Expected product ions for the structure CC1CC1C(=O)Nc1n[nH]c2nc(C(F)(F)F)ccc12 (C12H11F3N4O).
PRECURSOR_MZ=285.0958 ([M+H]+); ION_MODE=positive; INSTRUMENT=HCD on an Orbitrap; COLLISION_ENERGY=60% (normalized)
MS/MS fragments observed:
moz: 53.039 abundance: 4 label: C4H5+
moz: 55.018 abundance: 9 label: C3H3O+
moz: 55.054 abundance: 100 label: C4H7+
moz: 83.049 abundance: 60 label: C5H7O+
moz: 135.035 abundance: 2
moz: 151.061 abundance: 5
moz: 163.041 abundance: 24 label: C7H4FN4+
moz: 183.048 abundance: 24 label: C7H5F2N4+
moz: 201.058 abundance: 79
moz: 203.054 abundance: 35 label: C7H6F3N4+
